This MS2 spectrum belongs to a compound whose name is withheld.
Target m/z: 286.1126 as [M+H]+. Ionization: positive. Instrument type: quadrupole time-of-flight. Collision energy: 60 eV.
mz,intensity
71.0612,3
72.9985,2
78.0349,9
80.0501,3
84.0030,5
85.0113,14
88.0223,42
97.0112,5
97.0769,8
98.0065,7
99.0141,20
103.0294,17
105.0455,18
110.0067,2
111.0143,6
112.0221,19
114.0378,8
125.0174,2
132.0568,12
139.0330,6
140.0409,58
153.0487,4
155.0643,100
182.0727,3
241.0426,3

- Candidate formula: C14H15N5S
- Structure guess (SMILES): CN(C)c1nc2c(s1)CN(c1ncccc1C#N)CC2
